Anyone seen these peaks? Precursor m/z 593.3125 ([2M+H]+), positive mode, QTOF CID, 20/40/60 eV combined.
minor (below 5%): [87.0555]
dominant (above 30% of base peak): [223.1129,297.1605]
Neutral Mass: 296.1525
Formula: C18H20N2O2
Smiles: O1c2ccc(-c3ccc(CNC(=O)NC)cc3)cc2CC1C
